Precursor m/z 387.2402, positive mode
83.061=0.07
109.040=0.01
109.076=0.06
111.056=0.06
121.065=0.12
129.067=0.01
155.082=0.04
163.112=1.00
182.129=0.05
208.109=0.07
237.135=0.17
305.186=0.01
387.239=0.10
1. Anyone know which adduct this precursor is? [M+H]+
2. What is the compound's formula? C21H30N4O3
3. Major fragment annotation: 237.135 C11H17N4O2+, 208.109 C10H14N3O2+, 182.129 C9H16N3O+, 163.112 C11H15O+, 121.065 C8H9O+, 111.056 C5H7N2O+, 109.076 C6H9N2+, 83.061 C4H7N2+
4. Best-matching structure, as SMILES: CCCOc1ccc(CNC(=O)N2CCOC(C)(c3cnn(C)c3)C2)c(C)c1
5. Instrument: Bruker timsTOF Pro 2
6. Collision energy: 20 eV
7. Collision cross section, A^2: 187.7
